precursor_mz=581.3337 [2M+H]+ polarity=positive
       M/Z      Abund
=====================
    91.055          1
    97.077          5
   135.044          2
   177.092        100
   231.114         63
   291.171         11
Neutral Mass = 290.1630
Formula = C16H22N2O3
Fragments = 291.171 C16H23N2O3+, 231.114 C13H15N2O2+, 177.092 C11H13O2+, 97.077 C5H9N2+
Smiles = CC(C)OCc1ccc(C(=O)N2CCNC(=O)CC2)cc1
Instrument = Bruker timsTOF Pro 2
Collision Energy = 40 eV
Ccs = 229.7
